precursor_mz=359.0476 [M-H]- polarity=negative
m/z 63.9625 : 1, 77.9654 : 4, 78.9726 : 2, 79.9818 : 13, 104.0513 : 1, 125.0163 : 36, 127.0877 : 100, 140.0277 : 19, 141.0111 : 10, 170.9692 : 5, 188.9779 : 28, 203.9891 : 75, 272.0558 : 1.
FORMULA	C14H17ClN2O5S
FRAGMENTS	203.9891 C7H7ClNO2S-; 188.9779 C7H6ClO2S-; 127.0877 C6H11N2O-; 125.0163 C7H6Cl-; 79.9818 H2NO2S-
GROUPS	carboxylic acid, amide, sulfonamide, benzene ring, piperidine, aryl chloride
NAME	3-[(4-carbamoylpiperidin-1-yl)sulfonyl]-5-chloro-2-methylbenzoic acid
SMILES	Cc1c(C(=O)O)cc(Cl)cc1S(=O)(=O)N1CCC(C(N)=O)CC1
INSTRUMENT	Bruker timsTOF Pro 2
COLLISION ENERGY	60 eV
CCS	171.2
